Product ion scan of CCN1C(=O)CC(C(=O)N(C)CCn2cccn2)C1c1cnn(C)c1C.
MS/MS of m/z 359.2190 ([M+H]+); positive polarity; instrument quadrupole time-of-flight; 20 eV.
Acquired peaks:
126.1030[7.4][C6H12N3+] 138.0554[9.3][C7H8NO2+] 152.1186[3.1][C8H14N3+] 195.1133[11.6][C10H15N2O2+] 206.1294[5.7][C11H16N3O+] 234.1242[100.0][C12H16N3O2+] 263.1503[11.0][C13H19N4O2+] 291.1821[3.9][C15H23N4O2+] 314.1614[3.1][C16H20N5O2+] 359.2198[2.4][C18H27N6O2+]
CCS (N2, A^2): 183.6
